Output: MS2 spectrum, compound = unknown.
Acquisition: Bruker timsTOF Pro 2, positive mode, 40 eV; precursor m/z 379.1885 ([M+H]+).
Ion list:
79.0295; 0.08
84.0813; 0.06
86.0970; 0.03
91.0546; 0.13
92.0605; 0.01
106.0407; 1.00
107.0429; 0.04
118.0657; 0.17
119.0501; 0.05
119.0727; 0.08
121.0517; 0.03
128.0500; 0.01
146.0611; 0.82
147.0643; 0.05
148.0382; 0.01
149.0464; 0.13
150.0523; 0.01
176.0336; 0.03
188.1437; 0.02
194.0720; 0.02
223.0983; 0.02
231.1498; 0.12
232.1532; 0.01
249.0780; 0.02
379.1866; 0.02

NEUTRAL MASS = 378.1804
PRECURSOR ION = C20H23N6O2+
FRAGMENTS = 146.0611 C9H8NO+, 118.0657 C8H8N+, 91.0546 C7H7+
DIAGNOSTIC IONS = 91.0546 = benzyl/tropylium; 84.0813 = tetrahydropyridinium (piperidine type)
FORMULA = C20H22N6O2
RDBE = 13
GROUPS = amide, tertiary amine, benzene ring, piperidine
SMILES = O=C(NCc1ccc(CN2CCCCC2)cc1)c1nc(-c2cnccn2)no1
